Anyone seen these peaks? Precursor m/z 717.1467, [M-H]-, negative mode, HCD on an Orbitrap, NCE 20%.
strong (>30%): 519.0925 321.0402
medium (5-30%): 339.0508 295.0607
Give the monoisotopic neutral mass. 718.1534. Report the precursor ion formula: C36H29O16-. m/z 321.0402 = C18H9O6-. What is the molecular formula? C36H30O16. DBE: 22. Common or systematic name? Salvianolic acid E. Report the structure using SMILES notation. c1cc(C=C(C(=O)OC(Cc2ccc(O)c(O)c2)C(=O)O)c2c(C=CC(=O)OC(Cc3ccc(O)c(O)c3)C(=O)O)ccc(O)c2O)cc(O)c1O.
